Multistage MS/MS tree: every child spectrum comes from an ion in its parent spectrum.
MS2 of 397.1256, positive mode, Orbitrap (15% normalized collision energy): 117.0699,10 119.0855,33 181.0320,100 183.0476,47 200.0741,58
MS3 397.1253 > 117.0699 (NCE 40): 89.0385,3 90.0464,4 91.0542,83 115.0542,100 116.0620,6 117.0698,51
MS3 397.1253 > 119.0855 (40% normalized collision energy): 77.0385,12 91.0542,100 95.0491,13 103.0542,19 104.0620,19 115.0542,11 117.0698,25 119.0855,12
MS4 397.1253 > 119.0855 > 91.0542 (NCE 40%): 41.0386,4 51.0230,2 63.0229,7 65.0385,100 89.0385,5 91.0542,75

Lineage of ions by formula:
C18H25N2O4S2+ -(C9H16N2O4S2)-> C9H9+
C18H25N2O4S2+ -(C9H14N2O4S2)-> C9H11+ -(C2H4)-> C7H7+
adduct: [M+NH4]+
formula: C18H21NO4S2
smiles: Cc1ccc(CCS(=O)(=O)NC2CS(=O)(=O)Cc3ccccc32)cc1
